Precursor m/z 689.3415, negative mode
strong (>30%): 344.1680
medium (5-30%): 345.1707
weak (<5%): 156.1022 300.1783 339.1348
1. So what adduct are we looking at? [2M-H]-
2. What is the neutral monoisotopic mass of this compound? 345.1740
3. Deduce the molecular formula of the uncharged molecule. C20H24FNO3
4. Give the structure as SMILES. Cc1cc(F)ccc1-c1ccc(CN2CCCC(CCC(=O)O)C2)o1
5. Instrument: Bruker timsTOF Pro 2
6. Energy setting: 20/40/60 eV combined
7. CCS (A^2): 257.3
